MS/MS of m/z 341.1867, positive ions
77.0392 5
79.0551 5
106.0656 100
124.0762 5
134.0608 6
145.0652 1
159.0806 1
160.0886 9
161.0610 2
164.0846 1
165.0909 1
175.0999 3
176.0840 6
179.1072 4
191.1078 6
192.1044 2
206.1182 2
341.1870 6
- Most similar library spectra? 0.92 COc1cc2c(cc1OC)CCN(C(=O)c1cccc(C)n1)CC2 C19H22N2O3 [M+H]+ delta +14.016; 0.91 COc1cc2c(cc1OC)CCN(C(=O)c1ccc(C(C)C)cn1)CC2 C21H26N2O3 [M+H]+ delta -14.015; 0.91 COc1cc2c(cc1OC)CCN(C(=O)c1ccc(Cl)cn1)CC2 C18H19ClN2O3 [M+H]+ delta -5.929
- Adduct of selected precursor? [M+H]+
- Monoisotopic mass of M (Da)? 340.1787
- Formulas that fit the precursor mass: C11H26FN6O3P (+1.8 ppm), C20H24N2O3 (+2.1 ppm), C17H28N2O3S (-7.8 ppm), C13H29FN4OS2 (+8.1 ppm); 41 CHNOPSFCl formulas within 10 ppm
- What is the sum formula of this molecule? C20H24N2O3
- Note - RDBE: 10
- Connectivity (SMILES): C1CN(C(=O)c2cc(CC)ccn2)CCc2cc(OC)c(OC)cc21
- Compound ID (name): 3-(4-ethylpyridine-2-carbonyl)-7,8-dimethoxy-2,3,4,5-tetrahydro-1H-3-benzazepine
- Instrument: Bruker timsTOF Pro 2
- Energy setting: 40 eV
- CCS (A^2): 177.3
